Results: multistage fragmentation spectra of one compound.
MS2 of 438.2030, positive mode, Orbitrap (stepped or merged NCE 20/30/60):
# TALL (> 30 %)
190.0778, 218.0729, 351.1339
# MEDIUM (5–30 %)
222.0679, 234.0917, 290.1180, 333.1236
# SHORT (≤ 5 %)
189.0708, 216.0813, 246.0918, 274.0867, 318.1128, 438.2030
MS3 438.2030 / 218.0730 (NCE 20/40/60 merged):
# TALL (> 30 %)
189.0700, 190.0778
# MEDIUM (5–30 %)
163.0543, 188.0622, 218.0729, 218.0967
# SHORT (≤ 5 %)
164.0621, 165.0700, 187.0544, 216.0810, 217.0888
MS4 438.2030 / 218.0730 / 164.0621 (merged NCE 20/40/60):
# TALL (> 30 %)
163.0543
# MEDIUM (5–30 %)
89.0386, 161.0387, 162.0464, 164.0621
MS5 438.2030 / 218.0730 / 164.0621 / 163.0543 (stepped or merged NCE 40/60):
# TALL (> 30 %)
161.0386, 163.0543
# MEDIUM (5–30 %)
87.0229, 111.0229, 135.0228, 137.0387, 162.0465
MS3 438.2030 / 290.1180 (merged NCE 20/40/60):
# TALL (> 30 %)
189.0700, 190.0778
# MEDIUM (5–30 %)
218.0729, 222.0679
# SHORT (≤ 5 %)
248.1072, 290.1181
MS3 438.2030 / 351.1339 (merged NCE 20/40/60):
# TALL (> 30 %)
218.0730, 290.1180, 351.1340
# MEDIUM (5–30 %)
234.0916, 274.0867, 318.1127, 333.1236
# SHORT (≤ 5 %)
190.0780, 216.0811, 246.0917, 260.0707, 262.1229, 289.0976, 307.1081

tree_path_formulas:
C24H28N3O5+, minus C8H18N3O4 gives C16H10O+, minus C3H2O gives C13H8+, minus H gives C13H7+
C24H28N3O5+, minus C5H12N2O3 gives C19H16NO2+
C24H28N3O5+, minus C4H9NO gives C20H19N2O4+
Ionized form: [M+H]+. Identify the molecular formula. C24H27N3O5. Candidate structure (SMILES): CC(O)C(NC(=O)c1ccc(C#Cc2ccc(CN3CCOCC3)cc2)cc1)C(=O)NO.
